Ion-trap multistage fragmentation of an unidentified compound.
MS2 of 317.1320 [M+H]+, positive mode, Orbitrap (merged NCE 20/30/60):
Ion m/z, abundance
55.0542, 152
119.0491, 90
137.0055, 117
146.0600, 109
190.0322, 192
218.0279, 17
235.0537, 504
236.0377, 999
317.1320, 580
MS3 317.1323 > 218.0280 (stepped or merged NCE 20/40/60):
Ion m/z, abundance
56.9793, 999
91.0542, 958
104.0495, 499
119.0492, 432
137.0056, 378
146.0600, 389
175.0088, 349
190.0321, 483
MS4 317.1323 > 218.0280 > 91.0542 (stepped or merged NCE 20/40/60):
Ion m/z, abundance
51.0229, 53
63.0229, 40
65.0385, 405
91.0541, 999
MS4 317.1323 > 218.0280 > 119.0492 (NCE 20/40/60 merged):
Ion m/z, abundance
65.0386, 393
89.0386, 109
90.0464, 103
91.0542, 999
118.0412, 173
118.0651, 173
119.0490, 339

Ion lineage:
C17H21N2O2S+ -(C6H13N)-> C11H8NO2S+ -(C4HNO2S)-> C7H7+
Q: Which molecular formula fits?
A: C17H20N2O2S
Q: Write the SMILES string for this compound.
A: COc1ccccc1-c1nc(C(=O)NC2CCCCC2)cs1
